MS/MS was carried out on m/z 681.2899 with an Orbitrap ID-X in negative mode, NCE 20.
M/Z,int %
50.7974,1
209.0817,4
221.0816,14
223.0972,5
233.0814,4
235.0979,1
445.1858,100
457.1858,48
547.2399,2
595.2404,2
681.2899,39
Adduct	[M-H]-
Neutral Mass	682.2989
Formula	C37H46O12
Fragments	457.1858 C25H29O8-, 445.1858 C24H29O8-, 221.0816 C12H13O4-
Rdbe	15
Class	Linear diarylheptanoids
Groups	ketone; phenol; methoxy; benzene ring
Smiles	CCCC(=O)c1c(O)c(Cc2c(O)c(Cc3c(O)c(C)c(OC)c(C(=O)CCC)c3O)c(O)c(C(=O)C(C)CC)c2O)c(O)c(C)c1OC
Name	Agrimol B
